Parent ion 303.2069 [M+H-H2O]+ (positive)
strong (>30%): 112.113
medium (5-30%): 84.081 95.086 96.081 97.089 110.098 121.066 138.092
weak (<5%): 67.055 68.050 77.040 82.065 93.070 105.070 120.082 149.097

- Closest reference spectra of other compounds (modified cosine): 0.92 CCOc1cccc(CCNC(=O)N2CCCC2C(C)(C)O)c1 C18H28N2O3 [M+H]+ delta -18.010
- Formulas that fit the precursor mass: C18H28N2O3 (+0.6 ppm), C16H30F2N2S (+1.3 ppm), C12H29N6O2P (+3.8 ppm), C14H24N8O (+9.0 ppm); 15 CHNOPSFCl formulas within 10 ppm
- What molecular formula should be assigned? C18H28N2O3
- Give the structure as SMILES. CCOc1ccccc1CCNC(=O)N1CCCC1C(C)(C)O
- MS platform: Bruker timsTOF Pro 2
- Collision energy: 40 eV
- Collision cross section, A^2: 169.7
